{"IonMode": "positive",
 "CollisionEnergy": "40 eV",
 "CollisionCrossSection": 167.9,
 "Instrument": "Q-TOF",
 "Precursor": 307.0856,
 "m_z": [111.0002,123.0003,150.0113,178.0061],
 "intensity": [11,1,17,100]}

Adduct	[M+H]+
Formula	C15H15ClN2O3
Precursor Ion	C15H16ClN2O3+
Smiles	C1N(C(=O)c2c(-c3cccc(Cl)c3)noc2C)CC1(C)O
Name	1-[3-(3-chlorophenyl)-5-methyl-1,2-oxazole-4-carbonyl]-3-methylazetidin-3-ol
